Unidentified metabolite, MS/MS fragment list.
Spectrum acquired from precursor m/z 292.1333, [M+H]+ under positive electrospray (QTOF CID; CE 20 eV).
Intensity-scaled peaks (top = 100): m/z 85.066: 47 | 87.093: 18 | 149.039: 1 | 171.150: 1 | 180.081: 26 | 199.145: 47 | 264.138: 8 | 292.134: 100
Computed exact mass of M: 291.1253. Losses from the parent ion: CO (carbon monoxide) to 264.138. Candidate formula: C11H21N3O4S. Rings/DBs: 3. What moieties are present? amide, sulfonamide, piperazine. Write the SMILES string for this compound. CNS(=O)(=O)N1CCN(C(=O)C2CCCCO2)CC1.
